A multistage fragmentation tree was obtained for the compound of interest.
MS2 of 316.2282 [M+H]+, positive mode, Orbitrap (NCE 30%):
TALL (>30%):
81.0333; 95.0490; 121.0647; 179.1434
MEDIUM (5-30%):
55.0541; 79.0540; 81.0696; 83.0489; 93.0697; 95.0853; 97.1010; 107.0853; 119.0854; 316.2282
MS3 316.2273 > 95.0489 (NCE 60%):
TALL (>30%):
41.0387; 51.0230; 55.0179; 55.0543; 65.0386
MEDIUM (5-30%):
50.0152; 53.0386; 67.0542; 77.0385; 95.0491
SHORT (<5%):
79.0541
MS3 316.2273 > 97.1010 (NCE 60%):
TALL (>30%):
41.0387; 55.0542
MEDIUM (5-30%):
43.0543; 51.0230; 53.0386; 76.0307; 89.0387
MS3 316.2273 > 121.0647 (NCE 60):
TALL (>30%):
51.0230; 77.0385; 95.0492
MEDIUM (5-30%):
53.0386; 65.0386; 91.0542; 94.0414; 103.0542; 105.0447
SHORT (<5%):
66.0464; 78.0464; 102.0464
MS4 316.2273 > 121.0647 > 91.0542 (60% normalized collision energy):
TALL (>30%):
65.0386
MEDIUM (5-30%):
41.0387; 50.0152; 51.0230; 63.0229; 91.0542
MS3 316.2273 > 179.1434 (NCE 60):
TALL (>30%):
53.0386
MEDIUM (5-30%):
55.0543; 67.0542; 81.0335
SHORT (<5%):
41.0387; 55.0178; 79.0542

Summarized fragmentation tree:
C20H30NO2+ -(C14H23NO)-> C6H7O+
C20H30NO2+ -(C13H17NO2)-> C7H13+
C20H30NO2+ -(C12H21NO)-> C8H9O+ -(CH2O)-> C7H7+
C20H30NO2+ -(C8H11NO)-> C12H19O+
1. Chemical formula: C20H29NO2
2. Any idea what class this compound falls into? Phenols / 1-hydroxy-2-unsubstituted benzenoids
3. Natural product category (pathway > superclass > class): Alkaloids / Peptide alkaloids / Simple amide alkaloids
4. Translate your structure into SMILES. CCCCCCCC=CC=CC(=O)NCCc1ccc(O)cc1
5. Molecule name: (2E,4E)-N-[2-(4-hydroxyphenyl)ethyl]dodeca-2,4-dienamide
